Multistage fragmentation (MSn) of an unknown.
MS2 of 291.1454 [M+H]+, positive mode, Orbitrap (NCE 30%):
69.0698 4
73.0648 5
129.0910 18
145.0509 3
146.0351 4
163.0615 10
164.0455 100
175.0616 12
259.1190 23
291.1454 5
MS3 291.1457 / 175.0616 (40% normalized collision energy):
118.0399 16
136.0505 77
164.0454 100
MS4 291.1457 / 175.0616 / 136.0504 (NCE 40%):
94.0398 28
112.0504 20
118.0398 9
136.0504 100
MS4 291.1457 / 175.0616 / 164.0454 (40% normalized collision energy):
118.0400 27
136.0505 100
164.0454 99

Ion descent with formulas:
C14H19N4O3+, minus C6H12O2 gives C8H7N4O+, minus C2HN gives C6H6N3O+
Q: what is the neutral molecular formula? C14H18N4O3. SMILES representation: COC(=O)C(C)(C)CCNC(=O)c1ccnc2nc[nH]c12.
